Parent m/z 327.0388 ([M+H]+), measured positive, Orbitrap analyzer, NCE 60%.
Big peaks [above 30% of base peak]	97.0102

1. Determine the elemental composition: C14H15ClN2OS2
2. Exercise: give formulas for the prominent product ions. 97.0102 C5H5S+
3. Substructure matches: amide, tertiary amine, pyrrolidine, thiophene, aryl chloride
4. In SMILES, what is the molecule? s1c(Cl)ccc1C(=O)NC1CCN(Cc2ccsc2)C1
